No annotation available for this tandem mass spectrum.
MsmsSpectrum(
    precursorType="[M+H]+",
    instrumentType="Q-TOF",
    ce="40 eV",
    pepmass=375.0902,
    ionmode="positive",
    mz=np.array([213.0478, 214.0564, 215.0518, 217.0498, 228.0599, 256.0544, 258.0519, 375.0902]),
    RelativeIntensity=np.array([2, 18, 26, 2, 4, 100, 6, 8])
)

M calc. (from [M+H]+): 375.0902 - 1.0073 = 374.0829 Da
Taking C20H14N4O2S from the 154 candidates at 10 ppm (-2.2 ppm error, RDBE 16).
So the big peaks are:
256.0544 C13H10N3OS+, loss of C7H5NO
228.0599 C12H10N3S+, loss of C8H5NO2
Candidate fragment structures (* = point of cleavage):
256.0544 *CC(=O)Nc1ccc(-c2cn3ccsc3n2)cc1
The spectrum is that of 2-(4-cyanophenoxy)-N-(4-{imidazo[2,1-b][1,3]thiazol-6-yl}phenyl)acetamide, C20H14N4O2S, SMILES N#Cc1ccc(OCC(=O)Nc2ccc(-c3cn4ccsc4n3)cc2)cc1.
